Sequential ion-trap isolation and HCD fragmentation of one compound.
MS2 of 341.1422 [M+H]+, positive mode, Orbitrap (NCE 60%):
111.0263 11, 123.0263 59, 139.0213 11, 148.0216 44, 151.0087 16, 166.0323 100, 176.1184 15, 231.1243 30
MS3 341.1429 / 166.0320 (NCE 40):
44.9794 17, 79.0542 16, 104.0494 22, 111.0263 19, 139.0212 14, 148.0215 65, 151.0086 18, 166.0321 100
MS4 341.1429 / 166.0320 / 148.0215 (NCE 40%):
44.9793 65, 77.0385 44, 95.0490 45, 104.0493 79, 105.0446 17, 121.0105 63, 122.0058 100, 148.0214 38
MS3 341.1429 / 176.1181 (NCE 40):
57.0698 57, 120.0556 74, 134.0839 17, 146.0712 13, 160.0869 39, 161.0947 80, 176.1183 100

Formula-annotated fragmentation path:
C18H21N4OS+, minus C10H13N3 gives C8H8NOS+, minus H2O gives C8H6NS+
C18H21N4OS+, minus C8H7NOS gives C10H14N3+
What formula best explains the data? C18H20N4OS. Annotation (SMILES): CC(C)(C)c1cn2nc(C(=O)N3CCc4sccc4C3)ccc2n1.
